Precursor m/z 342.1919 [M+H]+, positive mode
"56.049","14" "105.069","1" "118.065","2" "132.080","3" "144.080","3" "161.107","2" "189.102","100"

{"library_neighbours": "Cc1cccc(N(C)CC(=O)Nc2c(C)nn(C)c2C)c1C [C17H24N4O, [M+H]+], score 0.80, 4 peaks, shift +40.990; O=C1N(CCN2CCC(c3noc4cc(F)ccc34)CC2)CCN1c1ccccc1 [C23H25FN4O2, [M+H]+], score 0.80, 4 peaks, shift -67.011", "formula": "C18H23N5O2", "precursor_ion": "C18H24N5O2+", "fragments": "189.102 C11H13N2O+, 144.080 C10H10N+, 56.049 C3H6N+", "rdbe": "10", "smiles": "C1(=O)N(CC(=O)NCCCn2ccnc2)CCN1c1ccc(C)cc1", "instrument": "Orbitrap ID-X", "collision_energy": "NCE 60"}
